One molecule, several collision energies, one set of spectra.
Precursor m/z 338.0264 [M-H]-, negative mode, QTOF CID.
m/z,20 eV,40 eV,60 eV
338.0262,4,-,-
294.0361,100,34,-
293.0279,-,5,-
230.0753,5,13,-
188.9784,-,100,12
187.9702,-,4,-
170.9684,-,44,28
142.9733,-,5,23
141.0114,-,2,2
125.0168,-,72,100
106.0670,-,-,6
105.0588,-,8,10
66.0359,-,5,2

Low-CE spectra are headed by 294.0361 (C14H13ClNO2S-); high-CE spectra are headed by 125.0168 (C7H6Cl-).
Q: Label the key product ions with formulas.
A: 294.0361 C14H13ClNO2S-; 188.9784 C7H6ClO2S-; 170.9684 C7H4ClOS-; 142.9733 C6H4ClS-; 125.0168 C7H6Cl-
Q: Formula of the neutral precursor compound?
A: C15H14ClNO4S
Q: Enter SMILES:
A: Cc1cc(Cl)ccc1S(=O)(=O)Nc1cccc(CC(=O)O)c1
